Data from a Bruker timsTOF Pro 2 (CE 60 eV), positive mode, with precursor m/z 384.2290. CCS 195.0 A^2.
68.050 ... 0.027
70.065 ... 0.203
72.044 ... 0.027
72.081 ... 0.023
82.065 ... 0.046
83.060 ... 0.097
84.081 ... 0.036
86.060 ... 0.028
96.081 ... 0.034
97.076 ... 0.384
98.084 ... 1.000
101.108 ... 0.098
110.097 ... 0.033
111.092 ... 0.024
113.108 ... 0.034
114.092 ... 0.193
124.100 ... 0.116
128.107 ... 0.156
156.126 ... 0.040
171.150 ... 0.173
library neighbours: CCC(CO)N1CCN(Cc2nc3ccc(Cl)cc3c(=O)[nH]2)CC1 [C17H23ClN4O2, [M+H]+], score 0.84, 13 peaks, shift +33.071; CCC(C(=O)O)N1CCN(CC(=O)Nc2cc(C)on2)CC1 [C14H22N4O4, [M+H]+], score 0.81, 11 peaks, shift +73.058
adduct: [M+H]+
formula: C22H29N3O3
fragments: 171.150 C9H19N2O+; 114.092 C6H12NO+; 98.084 C5H10N2+; 97.076 C5H9N2+; 70.065 C4H8N+
rdbe: 10
smiles: CCC(O)CN1CCN(CC(=O)Nc2ccccc2Oc2ccccc2)CC1
name: 2-[4-(2-hydroxybutyl)piperazin-1-yl]-N-(2-phenoxyphenyl)acetamide
